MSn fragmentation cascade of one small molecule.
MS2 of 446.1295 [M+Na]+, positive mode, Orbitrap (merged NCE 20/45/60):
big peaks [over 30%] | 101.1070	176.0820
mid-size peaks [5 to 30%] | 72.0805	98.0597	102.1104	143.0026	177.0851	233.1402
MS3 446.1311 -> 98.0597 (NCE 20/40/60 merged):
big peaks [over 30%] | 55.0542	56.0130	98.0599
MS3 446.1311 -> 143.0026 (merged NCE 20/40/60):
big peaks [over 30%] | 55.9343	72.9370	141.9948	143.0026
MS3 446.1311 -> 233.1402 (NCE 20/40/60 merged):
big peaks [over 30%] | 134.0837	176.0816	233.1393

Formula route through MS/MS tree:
C23H22FN3NaO2S+ -(C18H14FN2NaOS)-> C5H8NO+
FORMULA: C23H22FN3O2S
SMILES: O=C(c1ccc(F)cc1)N1CCCN(C(=O)c2csc(Cc3ccccc3)n2)CC1
